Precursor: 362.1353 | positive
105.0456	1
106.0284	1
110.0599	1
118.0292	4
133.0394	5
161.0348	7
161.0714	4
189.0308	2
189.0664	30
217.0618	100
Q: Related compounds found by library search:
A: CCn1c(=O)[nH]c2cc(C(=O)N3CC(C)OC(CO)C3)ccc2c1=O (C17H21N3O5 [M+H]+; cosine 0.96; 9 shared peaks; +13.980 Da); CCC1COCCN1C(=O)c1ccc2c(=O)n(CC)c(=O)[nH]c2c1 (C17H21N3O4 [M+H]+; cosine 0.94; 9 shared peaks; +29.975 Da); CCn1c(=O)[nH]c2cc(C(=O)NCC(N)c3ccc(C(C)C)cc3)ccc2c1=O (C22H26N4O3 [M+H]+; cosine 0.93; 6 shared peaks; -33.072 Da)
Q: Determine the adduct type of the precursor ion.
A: [M+H]+
Q: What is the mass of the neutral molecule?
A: 361.1274
Q: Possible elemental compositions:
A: C14H20FN3O7 (-1.4 ppm), C17H19N3O6 (+1.8 ppm), C14H23ClF3NO4 (+3.5 ppm); 87 CHNOPSFCl formulas within 10 ppm
Q: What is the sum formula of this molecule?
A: C17H19N3O6
Q: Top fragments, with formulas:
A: 217.0618 C11H9N2O3+, 189.0664 C10H9N2O2+, 161.0348 C8H5N2O2+
Q: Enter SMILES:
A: CCn1c(=O)[nH]c2cc(C(=O)N3CCOC(CC(=O)O)C3)ccc2c1=O
Q: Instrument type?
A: Bruker timsTOF Pro 2
Q: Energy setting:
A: 40 eV
Q: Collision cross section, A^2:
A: 186.6
